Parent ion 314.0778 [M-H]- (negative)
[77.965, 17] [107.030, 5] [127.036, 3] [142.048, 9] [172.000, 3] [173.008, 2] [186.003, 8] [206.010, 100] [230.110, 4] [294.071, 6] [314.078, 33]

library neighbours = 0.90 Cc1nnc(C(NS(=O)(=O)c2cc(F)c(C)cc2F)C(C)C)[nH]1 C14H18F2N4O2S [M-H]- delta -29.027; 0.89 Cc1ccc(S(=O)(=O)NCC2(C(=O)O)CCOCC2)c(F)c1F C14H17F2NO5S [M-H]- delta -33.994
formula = C13H15F2N3O2S
precursor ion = C13H14F2N3O2S-
fragments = 294.071 C13H13FN3O2S-, 206.010 C7H6F2NO2S-, 186.003 C7H5FNO2S-, 127.036 C7H5F2-, 107.030 C7H4F-, 77.965 NO2S-
rdbe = 7
name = N-[(1,5-dimethyl-1H-pyrazol-4-yl)methyl]-2,5-difluoro-4-methylbenzene-1-sulfonamide
smiles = Cc1cc(F)c(S(=O)(=O)NCc2cnn(C)c2C)cc1F
instrument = Bruker timsTOF Pro 2
collision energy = stepped 20/40/60 eV
ccs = 168.8
